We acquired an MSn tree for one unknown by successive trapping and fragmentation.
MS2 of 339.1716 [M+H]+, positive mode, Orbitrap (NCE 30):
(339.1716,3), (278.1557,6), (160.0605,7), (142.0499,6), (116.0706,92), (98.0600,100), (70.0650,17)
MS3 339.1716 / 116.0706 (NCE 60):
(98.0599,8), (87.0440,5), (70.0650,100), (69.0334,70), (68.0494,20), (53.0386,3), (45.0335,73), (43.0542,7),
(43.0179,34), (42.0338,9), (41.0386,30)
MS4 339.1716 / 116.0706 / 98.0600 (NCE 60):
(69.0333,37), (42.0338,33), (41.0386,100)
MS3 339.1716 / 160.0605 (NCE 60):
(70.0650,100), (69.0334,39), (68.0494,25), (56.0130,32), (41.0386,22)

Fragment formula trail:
C17H24FN2O4+, minus C12H14FNO2 gives C5H10NO2+, minus H2O gives C5H8NO+
1. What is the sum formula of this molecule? C17H23FN2O4
2. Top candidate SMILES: CC(C)CCOc1ccc(NC(=O)N2CCC(C(=O)O)C2)cc1F
